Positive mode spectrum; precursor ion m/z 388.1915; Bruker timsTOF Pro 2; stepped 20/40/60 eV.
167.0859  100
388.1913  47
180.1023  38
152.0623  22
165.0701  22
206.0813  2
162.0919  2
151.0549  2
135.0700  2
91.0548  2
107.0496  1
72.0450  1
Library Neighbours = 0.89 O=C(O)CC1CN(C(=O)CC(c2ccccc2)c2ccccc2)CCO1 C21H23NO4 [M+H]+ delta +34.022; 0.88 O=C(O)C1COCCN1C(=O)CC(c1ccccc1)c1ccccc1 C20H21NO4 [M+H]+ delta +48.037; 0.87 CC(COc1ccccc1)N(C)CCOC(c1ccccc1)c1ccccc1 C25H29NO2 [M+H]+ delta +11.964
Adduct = [M+H]+
Candidate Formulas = C14H30FN3O6S (+0.7 ppm), C25H25NO3 (+2.0 ppm), C23H22FN5 (-4.4 ppm); 75 CHNOPSFCl formulas within 10 ppm
Formula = C25H25NO3
Rdbe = 14
Groups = amide; phenol; benzene ring; morpholine
Smiles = O=C(CC(c1ccccc1)c1ccccc1)N1CCOC(c2cccc(O)c2)C1
